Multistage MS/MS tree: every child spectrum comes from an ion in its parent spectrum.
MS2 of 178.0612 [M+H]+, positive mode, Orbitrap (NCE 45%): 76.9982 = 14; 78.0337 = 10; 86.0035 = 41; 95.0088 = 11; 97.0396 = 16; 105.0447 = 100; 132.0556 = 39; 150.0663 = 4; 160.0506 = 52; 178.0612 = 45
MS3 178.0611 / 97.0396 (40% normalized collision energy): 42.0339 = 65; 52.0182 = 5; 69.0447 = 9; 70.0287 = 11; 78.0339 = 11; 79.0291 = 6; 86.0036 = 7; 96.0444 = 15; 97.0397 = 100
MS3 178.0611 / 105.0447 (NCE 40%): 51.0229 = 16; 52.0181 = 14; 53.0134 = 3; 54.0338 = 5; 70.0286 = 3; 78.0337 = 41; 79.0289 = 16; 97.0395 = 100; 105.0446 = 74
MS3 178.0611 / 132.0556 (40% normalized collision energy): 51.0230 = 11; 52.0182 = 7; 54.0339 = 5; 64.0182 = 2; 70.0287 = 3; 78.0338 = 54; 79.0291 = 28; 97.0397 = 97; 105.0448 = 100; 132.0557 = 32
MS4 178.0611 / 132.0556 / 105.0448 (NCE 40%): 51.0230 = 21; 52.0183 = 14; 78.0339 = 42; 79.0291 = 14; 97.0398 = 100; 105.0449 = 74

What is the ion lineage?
C8H8N3O2+, minus CH2O2 gives C7H6N3+, minus CHN gives C6H5N2+
1. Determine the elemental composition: C8H7N3O2
2. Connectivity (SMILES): Cc1nn2cccnc2c1C(=O)O
